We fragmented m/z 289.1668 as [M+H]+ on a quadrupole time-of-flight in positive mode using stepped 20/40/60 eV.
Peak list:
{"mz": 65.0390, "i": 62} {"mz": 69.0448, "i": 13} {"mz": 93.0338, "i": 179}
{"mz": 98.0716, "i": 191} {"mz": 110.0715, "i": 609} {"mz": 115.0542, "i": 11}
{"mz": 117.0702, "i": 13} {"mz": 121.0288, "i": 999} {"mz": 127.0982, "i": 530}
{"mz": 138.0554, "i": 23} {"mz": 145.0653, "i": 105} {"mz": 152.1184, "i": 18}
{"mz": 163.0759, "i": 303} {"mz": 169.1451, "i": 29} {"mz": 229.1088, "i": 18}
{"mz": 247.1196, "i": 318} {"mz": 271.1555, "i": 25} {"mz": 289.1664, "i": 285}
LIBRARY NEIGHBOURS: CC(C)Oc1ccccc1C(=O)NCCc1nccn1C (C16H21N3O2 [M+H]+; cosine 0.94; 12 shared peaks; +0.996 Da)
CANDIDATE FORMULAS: C15H20N4O2 (+3.1 ppm), C8H17FN10O (+8.5 ppm), C10H18F2N8 (-9.5 ppm); 16 CHNOPSFCl formulas within 10 ppm
FORMULA: C15H20N4O2
FRAGMENTS: 127.0982 C5H11N4+; 121.0288 C7H5O2+; 110.0715 C5H8N3+
SMILES: CC(C)Oc1ccccc1C(=O)NCCc1nncn1C
